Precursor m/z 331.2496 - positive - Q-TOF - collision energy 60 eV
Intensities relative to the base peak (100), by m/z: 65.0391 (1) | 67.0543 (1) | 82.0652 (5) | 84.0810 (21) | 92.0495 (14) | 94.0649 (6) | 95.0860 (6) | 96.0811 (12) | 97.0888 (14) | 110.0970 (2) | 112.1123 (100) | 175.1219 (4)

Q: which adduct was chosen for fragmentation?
[M+H]+
Formula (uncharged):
C19H30N4O
Translate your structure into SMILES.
CC1(C)CCCNC1C(=O)NC1CCN(Cc2cccnc2)CC1
